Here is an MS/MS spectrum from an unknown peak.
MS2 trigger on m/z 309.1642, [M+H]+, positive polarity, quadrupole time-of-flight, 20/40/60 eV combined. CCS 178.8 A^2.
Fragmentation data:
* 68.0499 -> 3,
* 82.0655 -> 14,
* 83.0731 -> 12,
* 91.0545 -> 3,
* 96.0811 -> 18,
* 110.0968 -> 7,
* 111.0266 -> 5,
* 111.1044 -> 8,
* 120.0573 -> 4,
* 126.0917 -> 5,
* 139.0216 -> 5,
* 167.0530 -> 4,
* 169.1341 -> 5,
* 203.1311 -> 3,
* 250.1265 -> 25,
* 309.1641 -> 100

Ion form [M+H]+; neutral M computed as 309.1642 - 1.0073 = 308.1569.
Exam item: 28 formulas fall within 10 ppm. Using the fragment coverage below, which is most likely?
C11H19F3N6O -1.0 ppm, 67%
C16H24N2O2S +3.5 ppm, 100%
C9H21FN8OS +8.5 ppm, 100%
C13H20N6O3 -9.0 ppm, 67%
Result: C16H24N2O2S (+3.5 ppm, RDBE 6). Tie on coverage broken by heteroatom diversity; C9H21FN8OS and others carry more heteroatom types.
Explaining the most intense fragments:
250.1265 C14H20NOS+, loss of C2H5NO
111.1044 C7H13N+, loss of C9H12NO2S
111.0266 C6H7S+, loss of C10H18N2O2
110.0968 C7H12N+, loss of C9H13NO2S
96.0811 C6H10N+, loss of C10H15NO2S
83.0731 C5H9N+, loss of C11H16NO2S
82.0655 C5H8N+, loss of C11H17NO2S
Fragment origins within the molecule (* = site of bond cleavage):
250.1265 *C1CCN(CCOc2ccc(SC)cc2)CC1
111.1044 *CCN1CCC(*)CC1
111.0266 *Sc1ccc(*)cc1
110.0968 *CCN1CCC(*)CC1
The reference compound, C(CN1CCC(NC(C)=O)CC1)Oc1ccc(SC)cc1, has the formula C16H24N2O2S.
